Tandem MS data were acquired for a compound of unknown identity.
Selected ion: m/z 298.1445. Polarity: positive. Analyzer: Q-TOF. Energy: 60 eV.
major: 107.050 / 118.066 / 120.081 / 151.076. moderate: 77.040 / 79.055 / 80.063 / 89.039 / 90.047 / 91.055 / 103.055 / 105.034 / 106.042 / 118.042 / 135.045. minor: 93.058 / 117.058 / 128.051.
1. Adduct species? [M+H]+
2. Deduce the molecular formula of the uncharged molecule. C18H19NO3
3. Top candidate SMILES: COc1ccc(CC(=O)N2CCc3ccccc32)cc1OC
